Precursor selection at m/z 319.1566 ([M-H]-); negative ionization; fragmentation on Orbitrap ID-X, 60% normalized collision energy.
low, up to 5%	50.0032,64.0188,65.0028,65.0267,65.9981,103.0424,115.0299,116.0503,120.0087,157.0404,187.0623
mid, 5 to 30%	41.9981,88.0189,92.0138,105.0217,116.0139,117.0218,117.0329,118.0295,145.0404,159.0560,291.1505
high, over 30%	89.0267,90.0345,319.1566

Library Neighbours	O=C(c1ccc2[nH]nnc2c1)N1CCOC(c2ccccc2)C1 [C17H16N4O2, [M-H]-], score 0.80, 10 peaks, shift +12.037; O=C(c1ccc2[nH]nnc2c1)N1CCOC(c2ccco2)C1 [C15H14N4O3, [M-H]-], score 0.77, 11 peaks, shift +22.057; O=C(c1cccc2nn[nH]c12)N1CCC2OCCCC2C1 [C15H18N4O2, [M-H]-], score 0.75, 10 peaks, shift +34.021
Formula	C19H20N4O
Precursor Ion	C19H19N4O-
Fragments	117.0329 C6H3N3-; 90.0345 C6H4N-; 41.9981 CNO-
Rdbe	12
Smiles	c12ccc(C(=O)N3CCC(c4ccccc4C)CC3)cc1n[nH]n2
